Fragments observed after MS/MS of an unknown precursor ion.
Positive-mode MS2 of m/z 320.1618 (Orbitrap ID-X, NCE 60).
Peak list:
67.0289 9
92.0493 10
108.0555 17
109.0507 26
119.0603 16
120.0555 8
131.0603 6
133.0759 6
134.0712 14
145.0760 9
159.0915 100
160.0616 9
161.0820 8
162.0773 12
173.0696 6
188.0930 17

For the [M+H]+ case the neutral comes to 320.1618 - 1.0073 = 319.1545 Da.
16 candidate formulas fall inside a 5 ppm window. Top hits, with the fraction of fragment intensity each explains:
C17H17N7 -0.1 ppm, 100%
C9H18F5N7 +0.4 ppm, 39%
C9H21N9O2S +2.0 ppm, 38%
C14H18FN7O -3.6 ppm, 100%
C16H21N3O4 +4.1 ppm, 71%
Equal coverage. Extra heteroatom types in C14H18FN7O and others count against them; C17H17N7 stands (-0.1 ppm, RDBE 13).
Peak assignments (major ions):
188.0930 C9H10N5+, loss of C8H8N2
173.0696 C8H7N5+, loss of C9H11N2
162.0773 C7H8N5+, loss of C10H10N2
161.0820 C8H9N4+, loss of C9H9N3
160.0616 C7H6N5+, loss of C10H12N2
159.0915 C10H11N2+, loss of C7H7N5
145.0760 C9H9N2+, loss of C8H9N5
131.0603 C8H7N2+, loss of C9H11N5
119.0603 C7H7N2+, loss of C10H11N5
Observed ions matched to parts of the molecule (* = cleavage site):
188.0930 *C1CN(c2cc(C)nc3ncnn23)C1
173.0696 *c1cc(N2CC(*)C2)n2ncnc2n1
145.0760 *C(*)n1c(C)nc2ccccc21
131.0603 *n1c(C)nc2ccccc21
Note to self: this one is Cc1cc(N2CC(n3c(C)nc4ccccc43)C2)n2ncnc2n1, C17H17N7.
